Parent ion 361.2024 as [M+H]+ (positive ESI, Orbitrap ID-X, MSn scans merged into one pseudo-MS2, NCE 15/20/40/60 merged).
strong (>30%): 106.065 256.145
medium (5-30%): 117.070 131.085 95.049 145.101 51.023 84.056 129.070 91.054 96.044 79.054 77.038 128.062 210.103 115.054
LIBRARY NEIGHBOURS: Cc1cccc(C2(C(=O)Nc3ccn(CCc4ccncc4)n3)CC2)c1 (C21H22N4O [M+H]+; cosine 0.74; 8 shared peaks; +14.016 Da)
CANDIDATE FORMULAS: C22H24N4O (+0.3 ppm), C14H26ClFN8 (-0.5 ppm), C22H32S2 (+1.6 ppm), C19H25FN4O2 (-2.9 ppm), C21H28O5 (+4.0 ppm); 28 CHNOPSFCl formulas within 5 ppm
FORMULA: C22H24N4O
FRAGMENTS: 256.145 C15H18N3O+; 145.101 C11H13+; 131.085 C10H11+; 129.070 C10H9+; 117.070 C9H9+; 106.065 C7H8N+; 84.056 C3H6N3+; 51.023 C4H3+
SMILES: c1cc(CCn2ccc(NC(=O)C3(c4ccccc4C)CCC3)n2)ccn1
